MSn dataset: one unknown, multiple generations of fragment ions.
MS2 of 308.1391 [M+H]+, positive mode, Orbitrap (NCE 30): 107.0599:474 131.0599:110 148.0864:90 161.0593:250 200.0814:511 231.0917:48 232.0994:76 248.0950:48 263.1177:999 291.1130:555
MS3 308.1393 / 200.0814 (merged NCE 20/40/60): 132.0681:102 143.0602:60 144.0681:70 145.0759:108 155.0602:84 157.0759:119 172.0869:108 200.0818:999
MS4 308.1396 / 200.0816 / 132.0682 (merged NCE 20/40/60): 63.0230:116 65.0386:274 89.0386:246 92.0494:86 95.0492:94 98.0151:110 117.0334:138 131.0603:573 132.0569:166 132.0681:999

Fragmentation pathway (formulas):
C18H18N3O2+, minus C7H8O gives C11H10N3O+, minus C3H2NO gives C8H8N2+
formula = C18H17N3O2
smiles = COc1ccc(C2Nc3ccccc3NC3=C2C(=O)NC3)cc1
